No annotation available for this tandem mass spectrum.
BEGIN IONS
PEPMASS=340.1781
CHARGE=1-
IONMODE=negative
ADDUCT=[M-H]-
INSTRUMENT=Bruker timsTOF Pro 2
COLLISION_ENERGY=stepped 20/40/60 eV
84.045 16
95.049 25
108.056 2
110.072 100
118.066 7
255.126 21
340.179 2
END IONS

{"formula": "C18H23N5O2", "smiles": "Cc1cc(NC(=O)NC(CN2CCCC2=O)c2ccccc2)n(C)n1", "name": "3-(1,3-dimethyl-1H-pyrazol-5-yl)-1-[2-(2-oxopyrrolidin-1-yl)-1-phenylethyl]urea"}
